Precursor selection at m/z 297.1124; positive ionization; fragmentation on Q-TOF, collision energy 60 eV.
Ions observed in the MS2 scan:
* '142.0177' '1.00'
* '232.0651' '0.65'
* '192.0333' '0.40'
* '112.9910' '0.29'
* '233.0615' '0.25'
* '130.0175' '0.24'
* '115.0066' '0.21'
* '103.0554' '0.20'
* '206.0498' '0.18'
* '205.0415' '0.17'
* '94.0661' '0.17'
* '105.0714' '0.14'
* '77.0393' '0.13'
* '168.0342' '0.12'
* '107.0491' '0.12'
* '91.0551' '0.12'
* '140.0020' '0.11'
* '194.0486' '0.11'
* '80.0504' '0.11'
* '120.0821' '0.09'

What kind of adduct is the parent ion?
[M+H]+
What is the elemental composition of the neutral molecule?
C13H17ClN4O2
Substructure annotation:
lactam, alcohol, aniline nitrogen, piperidine, pyrimidine, aryl chloride
Structural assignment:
O=C1NCC(O)CC12CCN(c1ncc(Cl)cn1)CC2
